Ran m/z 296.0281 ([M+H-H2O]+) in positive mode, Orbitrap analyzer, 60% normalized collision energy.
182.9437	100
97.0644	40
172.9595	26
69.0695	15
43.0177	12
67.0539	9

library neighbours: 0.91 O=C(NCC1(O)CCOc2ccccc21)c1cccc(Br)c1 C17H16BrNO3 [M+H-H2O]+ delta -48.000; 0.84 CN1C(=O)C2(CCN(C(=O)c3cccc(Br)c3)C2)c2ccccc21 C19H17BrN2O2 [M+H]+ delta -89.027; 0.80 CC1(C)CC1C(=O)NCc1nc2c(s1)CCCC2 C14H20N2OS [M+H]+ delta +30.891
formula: C13H16BrNO3
precursor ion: C13H15BrNO2+
fragments: 182.9437 C7H4BrO+; 97.0644 C6H9O+; 69.0695 C5H9+; 67.0539 C5H7+; 43.0177 C2H3O+
smiles: C1CC(O)(CNC(=O)c2cccc(Br)c2)CCO1
